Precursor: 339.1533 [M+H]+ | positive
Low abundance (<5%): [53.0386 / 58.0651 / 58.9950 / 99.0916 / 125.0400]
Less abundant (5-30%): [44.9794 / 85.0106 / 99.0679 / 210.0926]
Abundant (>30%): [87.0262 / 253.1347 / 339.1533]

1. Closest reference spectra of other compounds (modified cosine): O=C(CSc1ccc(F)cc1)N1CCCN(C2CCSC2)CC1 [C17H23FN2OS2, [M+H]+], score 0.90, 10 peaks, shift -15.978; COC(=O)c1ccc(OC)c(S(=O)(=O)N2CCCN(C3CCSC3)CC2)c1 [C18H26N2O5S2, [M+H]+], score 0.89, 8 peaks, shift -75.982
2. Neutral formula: C17H23FN2O2S
3. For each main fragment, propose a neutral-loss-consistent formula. 253.1347 C13H18FN2O2+; 210.0926 C11H13FNO2+; 99.0679 C5H9NO+; 87.0262 C4H7S+; 44.9794 CHS+
4. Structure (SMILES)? O=C(COc1ccccc1F)N1CCCN(C2CCSC2)CC1
5. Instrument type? Orbitrap ID-X
6. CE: stepped or merged NCE 20/30/60
